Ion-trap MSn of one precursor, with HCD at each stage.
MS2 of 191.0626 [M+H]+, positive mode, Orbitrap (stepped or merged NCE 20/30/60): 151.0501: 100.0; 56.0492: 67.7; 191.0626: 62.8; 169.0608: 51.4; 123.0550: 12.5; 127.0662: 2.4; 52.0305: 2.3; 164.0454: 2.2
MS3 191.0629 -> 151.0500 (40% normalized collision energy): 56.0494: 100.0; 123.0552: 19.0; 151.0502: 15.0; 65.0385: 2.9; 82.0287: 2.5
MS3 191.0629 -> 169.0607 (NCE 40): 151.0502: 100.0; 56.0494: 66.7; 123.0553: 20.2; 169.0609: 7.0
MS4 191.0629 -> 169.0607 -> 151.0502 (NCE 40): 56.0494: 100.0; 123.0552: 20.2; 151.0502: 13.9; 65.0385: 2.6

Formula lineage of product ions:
C7H9F2N2O2+ -(F2H2)-> C7H7N2O2+
Top-ranked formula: C7H8F2N2O2. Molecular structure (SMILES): Cc1c(C(=O)O)c(C(F)F)nn1C.
